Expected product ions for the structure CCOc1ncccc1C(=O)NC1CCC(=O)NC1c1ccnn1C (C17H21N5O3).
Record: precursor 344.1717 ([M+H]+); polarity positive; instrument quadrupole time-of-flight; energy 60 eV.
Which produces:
mzs = [66.034, 78.034, 80.050, 94.029, 95.061, 104.049, 106.029, 119.060, 122.024, 124.039, 136.087, 150.055]
intensities = [8, 9, 7, 72, 5, 4, 4, 5, 100, 7, 7, 7]
